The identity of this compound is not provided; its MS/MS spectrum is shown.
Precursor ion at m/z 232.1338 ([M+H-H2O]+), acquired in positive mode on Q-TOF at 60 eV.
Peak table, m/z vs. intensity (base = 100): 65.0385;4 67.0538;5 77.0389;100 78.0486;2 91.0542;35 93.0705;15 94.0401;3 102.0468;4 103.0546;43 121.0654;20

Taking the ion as [M+H-H2O]+, the neutral mass is 232.1338 + 17.0033 = 249.1371 Da.
There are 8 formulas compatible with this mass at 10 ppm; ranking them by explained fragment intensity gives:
C14H19NO3 +2.4 ppm, 100%
C7H16FN7O2 +8.6 ppm, 100%
C8H20N5O2P +6.5 ppm, 81%
C7H19N7OS -0.4 ppm, 80%
C9H20ClN5O +5.8 ppm, 20%
Result: C14H19NO3 (+2.4 ppm, RDBE 6). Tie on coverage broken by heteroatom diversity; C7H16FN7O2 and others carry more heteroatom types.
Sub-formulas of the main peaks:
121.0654 C8H9O+, loss of C6H9NO
103.0546 C8H7+, loss of C6H11NO2
93.0705 C7H9+, loss of C7H9NO2
91.0542 C7H7+, loss of C7H11NO2; benzyl/tropylium
77.0389 C6H5+, loss of C8H13NO2; phenyl
Record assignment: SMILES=CC(C(=O)NC1CCC(O)C1)c1cccc(O)c1; formula=C14H19NO3
